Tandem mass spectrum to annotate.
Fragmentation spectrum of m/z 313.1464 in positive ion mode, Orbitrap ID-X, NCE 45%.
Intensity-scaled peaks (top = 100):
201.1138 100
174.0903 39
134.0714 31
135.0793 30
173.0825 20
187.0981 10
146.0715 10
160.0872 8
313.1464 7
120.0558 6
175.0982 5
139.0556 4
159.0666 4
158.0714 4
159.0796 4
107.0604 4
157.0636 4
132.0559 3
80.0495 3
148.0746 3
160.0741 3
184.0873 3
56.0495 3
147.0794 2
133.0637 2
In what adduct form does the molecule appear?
[M+H]+
Molecular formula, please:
C17H17FN4O
Which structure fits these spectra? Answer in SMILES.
N(CCOc1ccc(F)cc1)c1nccn2nc(C3CC3)cc12
